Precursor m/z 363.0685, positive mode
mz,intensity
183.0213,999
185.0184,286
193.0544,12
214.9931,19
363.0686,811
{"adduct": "[M+H]+", "formula": "C16H15ClN4O2S", "fragments": "183.0213 C9H8ClO2+", "smiles": "Cc1cc(C)n2nc(SCc3cc(Cl)c4c(c3)OCCO4)nc2n1", "instrument": "Bruker timsTOF Pro 2", "collision_energy": "20 eV", "ccs": "179.8"}
